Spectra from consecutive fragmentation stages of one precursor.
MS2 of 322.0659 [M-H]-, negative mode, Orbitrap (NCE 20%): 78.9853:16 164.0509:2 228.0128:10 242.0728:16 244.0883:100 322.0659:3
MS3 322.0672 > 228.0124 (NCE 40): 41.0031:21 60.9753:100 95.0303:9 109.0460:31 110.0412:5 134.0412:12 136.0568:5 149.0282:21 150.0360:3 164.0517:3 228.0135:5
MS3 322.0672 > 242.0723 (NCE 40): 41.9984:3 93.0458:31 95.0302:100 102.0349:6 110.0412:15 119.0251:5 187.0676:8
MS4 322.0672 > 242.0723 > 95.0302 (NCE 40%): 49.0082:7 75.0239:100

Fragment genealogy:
C14H13FN3O3S- -(CH4O2S)-> C13H9FN3O- -(C7H5N3O)-> C6H4F-
Question: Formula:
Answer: C14H14FN3O3S
Question: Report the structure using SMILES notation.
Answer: CS(=O)(=O)N(CC(=O)Nc1cccnc1)c1cccc(F)c1
